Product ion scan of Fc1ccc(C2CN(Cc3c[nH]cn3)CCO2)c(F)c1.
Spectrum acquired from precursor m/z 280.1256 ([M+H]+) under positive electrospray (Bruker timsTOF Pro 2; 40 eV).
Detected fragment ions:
> 30 %: 81.045 [C4H5N2+]
5–30 %: 200.089 [C10H12F2NO+],182.078 [C10H10F2N+],127.036 [C7H5F2+],156.062 [C8H8F2N+],141.051 [C8H7F2+],155.054 [C8H7F2N+],154.047 [C8H6F2N+]
CCS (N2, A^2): 161.1
